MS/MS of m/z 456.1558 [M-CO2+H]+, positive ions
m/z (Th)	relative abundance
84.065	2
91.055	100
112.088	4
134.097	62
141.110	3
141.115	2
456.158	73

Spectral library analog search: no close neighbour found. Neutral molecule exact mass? 499.1389. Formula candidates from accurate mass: C22H24F3N3O5S (-1.0 ppm), C22H22ClN7O5 (+2.5 ppm), C19H26Cl2F3N5O3 (+3.8 ppm), C14H30ClN3O14 (-6.6 ppm), C17H25Cl2F6N5O (+8.7 ppm); 394 CHNOPSFCl formulas within 10 ppm. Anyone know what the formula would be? C22H24F3N3O5S. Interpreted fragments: 134.097 C9H12N+, 91.055 C7H7+. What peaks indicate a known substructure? 91.055 = benzyl/tropylium. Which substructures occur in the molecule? amide, sulfonamide, carbamate, benzene ring, piperazine, trifluoromethyl. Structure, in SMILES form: CC(NC(=O)OCc1ccccc1)C(=O)N1CCN(S(=O)(=O)c2cccc(C(F)(F)F)c2)CC1. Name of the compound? benzyl N-(1-oxo-1-{4-[3-(trifluoromethyl)benzenesulfonyl]piperazin-1-yl}propan-2-yl)carbamate. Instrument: Bruker timsTOF Pro 2. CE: stepped 20/40/60 eV. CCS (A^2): 200.8.
